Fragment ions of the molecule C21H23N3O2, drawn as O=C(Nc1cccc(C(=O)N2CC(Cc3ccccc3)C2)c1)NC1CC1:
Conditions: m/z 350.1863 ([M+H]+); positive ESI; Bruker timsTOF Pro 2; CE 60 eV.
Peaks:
65.038 (4), 77.038 (5, C6H5+), 90.034 (72, C6H4N+), 91.054 (100, C7H7+), 92.050 (14, C6H6N+), 115.055 (14, C9H7+), 116.062 (25, C9H8+), 118.029 (57, C7H4NO+), 120.044 (7, C7H6NO+), 128.063 (6, C10H8+), 129.070 (17, C10H9+), 131.086 (17, C10H11+), 146.024 (72, C8H4NO2+)
CCS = 188.8
